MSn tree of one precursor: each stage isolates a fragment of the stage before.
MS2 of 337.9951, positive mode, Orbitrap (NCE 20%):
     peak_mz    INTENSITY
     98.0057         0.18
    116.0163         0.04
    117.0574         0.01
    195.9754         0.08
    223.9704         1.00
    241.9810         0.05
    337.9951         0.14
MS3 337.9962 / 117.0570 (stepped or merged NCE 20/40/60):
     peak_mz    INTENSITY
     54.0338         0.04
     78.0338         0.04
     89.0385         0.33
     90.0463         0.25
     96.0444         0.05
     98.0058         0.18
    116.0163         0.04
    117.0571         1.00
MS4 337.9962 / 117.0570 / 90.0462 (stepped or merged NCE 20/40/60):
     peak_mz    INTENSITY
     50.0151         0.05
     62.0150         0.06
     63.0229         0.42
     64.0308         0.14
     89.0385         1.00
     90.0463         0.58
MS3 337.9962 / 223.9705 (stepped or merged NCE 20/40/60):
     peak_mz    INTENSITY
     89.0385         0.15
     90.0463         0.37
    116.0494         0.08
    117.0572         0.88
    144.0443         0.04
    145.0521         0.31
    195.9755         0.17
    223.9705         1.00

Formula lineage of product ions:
C13H13BrN3OS+, minus C5H6BrN2OS gives C8H7N+, minus CHN gives C7H6+
C13H13BrN3OS+, minus C4H6N2S gives C9H7BrNO+
Question: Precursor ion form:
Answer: [M+H]+
Question: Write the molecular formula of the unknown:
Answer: C13H12BrN3OS
Question: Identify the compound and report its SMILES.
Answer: O=C(NCc1nccs1)c1cc(Br)cnc1C1CC1
